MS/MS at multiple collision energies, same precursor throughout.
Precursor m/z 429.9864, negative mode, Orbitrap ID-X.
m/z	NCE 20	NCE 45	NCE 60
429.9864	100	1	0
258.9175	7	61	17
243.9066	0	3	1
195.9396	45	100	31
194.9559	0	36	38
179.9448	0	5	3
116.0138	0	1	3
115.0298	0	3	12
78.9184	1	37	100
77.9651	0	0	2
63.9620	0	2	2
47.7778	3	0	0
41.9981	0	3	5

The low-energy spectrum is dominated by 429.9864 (C18H13BrN3O3S-), the high-energy spectrum by 78.9184 (Br-).
Fragmented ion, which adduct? [M-H]-. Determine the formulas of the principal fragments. 258.9175 C7H4BrN2O2S-, 78.9184 Br-. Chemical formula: C18H14BrN3O3S. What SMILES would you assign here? Cc1cccc2c(CC(=O)NS(=O)(=O)c3cc(Br)cc(C#N)c3)c[nH]c12.
